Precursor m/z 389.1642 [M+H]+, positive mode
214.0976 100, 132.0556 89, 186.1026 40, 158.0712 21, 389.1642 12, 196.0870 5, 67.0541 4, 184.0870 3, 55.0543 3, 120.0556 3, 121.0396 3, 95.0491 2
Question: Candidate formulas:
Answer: C19H24N4O3S (0.0 ppm), C17H18F2N8O (-0.6 ppm), C12H30ClN6O2PS (-2.0 ppm), C16H30F2O4S2 (+4.0 ppm), C10H25ClN8O6 (-4.2 ppm); 54 CHNOPSFCl formulas within 5 ppm
Question: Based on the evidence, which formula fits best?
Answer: C19H24N4O3S
Question: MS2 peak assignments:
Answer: 214.0976 C12H12N3O+; 196.0870 C12H10N3+; 186.1026 C11H12N3+; 158.0712 C9H8N3+; 132.0556 C7H6N3+
Question: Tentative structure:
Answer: C1CC(C(=O)N(C2CC2)C2CCS(=O)(=O)C2)CCN1c1ccc(C#N)cn1
Question: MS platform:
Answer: Orbitrap ID-X
Question: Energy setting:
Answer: stepped or merged NCE 20/30/60
